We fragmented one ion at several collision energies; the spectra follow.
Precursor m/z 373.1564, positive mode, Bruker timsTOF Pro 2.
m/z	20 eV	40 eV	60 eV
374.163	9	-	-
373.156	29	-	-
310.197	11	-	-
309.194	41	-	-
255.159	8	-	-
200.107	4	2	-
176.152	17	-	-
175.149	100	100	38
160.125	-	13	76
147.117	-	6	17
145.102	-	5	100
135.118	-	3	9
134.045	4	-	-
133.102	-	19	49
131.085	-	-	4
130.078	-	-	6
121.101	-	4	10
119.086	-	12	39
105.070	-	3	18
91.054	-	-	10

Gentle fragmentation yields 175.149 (C13H19+) as the main ion, while stronger fragmentation makes 145.102 (C11H13+) the main ion.
adduct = [M+Na]+
fragments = 175.149 C13H19+, 160.125 C12H16+, 147.117 C11H15+, 145.102 C11H13+, 119.086 C9H11+, 105.070 C8H9+, 91.054 C7H7+
formula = C18H26N2O3S
smiles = Cc1nnc(C(C)S(=O)(=O)Cc2c(C)cc(C(C)(C)C)cc2C)o1
